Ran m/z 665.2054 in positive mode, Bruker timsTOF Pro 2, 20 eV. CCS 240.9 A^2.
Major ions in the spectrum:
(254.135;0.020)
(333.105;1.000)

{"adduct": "[2M+H]+", "neutral_mass": "332.0977", "formula": "C12H20N4O3S2"}
